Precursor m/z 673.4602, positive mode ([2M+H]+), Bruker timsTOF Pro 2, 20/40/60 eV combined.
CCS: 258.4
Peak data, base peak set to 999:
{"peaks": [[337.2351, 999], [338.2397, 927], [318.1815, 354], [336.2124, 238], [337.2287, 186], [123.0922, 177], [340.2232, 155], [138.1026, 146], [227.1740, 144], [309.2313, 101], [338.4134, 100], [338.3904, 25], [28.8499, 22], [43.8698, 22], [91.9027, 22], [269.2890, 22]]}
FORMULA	C16H28N6O2
PRECURSOR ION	C32H57N12O4+
SMILES	CC1CN(C(=O)Cn2cc(CN3CCNCC3)nn2)CC(C)(C)O1
